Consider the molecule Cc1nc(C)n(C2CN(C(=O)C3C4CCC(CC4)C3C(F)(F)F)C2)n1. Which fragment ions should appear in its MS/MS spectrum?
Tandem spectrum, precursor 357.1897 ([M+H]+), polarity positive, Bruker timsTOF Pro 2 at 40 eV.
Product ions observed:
large	98.072 [C4H8N3+], 135.042 [C6H6F3+], 177.089 [C9H12F3+]
medium	124.088, 137.077, 154.098, 157.083, 357.190 [C17H24F3N4O+]
